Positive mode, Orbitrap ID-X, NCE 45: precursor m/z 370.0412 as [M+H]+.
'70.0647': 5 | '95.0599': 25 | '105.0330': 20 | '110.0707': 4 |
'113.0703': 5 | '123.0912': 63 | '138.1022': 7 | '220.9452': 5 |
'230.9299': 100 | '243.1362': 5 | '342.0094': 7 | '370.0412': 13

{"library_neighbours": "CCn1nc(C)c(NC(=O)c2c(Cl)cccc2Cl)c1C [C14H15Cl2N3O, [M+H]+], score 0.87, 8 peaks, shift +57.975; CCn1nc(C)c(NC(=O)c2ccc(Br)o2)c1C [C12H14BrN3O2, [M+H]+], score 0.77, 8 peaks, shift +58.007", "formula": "C14H16IN3O", "fragments": "342.0094 C12H13IN3O+, 243.1362 C14H17N3O+, 230.9299 C7H4IO+, 138.1022 C7H12N3+, 123.0912 C7H11N2+, 110.0707 C5H8N3+, 105.0330 C7H5O+, 95.0599 C5H7N2+", "neutral_losses": "C2H4 (ethylene) to 342.0094; I (an iodine radical) to 243.1362", "diagnostic_ions": "105.0330 = benzoyl", "groups": "amide, benzene ring, pyrazole", "smiles": "N(C(=O)c1cccc(I)c1)c1c(C)nn(CC)c1C", "name": "N-(1-ethyl-3,5-dimethyl-1H-pyrazol-4-yl)-3-iodobenzamide"}
